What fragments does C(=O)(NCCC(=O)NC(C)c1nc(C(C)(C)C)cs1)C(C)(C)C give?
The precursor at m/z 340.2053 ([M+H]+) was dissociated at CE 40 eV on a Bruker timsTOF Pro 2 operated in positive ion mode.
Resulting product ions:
Big peaks, > 30 % at m/z 168.0847 [C9H14NS+].
Mid-size peaks, 5–30 % at m/z 153.0613 [C8H11NS+]; 156.1027 [C8H14NO2+]; 114.0923 [C6H12NO+].
Small peaks, ≤ 5 % at m/z 152.0538 [C8H10NS+]; 85.0657 [C5H9O+].
Collision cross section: 182.0
